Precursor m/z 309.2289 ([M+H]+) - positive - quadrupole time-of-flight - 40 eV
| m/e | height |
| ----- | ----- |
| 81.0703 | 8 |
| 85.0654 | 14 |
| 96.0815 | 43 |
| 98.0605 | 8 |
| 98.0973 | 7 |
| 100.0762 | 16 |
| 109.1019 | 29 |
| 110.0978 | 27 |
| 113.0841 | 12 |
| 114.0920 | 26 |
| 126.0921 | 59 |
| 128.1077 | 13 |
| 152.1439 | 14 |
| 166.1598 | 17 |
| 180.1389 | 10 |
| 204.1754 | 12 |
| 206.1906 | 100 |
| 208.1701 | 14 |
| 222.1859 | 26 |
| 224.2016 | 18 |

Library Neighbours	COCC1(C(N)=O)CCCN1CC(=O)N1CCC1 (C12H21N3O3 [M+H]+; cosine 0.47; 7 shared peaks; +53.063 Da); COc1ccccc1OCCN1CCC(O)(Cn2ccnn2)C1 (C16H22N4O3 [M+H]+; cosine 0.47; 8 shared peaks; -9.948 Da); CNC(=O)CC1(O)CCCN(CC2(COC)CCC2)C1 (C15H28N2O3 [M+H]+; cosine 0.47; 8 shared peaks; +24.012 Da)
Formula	C16H28N4O2
Fragments	206.1906 C14H24N+; 126.0921 C7H12NO+; 110.0978 C7H12N+; 109.1019 C8H13+; 96.0815 C6H10N+
Groups	alcohol; tertiary amine; piperidine
Smiles	CC1CCC(O)(CN2CCCC(O)(Cn3ccnn3)C2)CC1
Name	1-[(1-hydroxy-4-methylcyclohexyl)methyl]-3-[(1H-1,2,3-triazol-1-yl)methyl]piperidin-3-ol
